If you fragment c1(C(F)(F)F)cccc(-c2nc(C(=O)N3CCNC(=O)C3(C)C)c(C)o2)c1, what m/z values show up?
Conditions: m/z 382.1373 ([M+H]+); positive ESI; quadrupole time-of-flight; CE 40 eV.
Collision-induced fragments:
strong (>30%): 297.0858 254.0448 253.0590
medium (5-30%): 184.0377 112.0765 296.1019 212.0326
weak (<5%): 272.0536 226.0477 111.0925
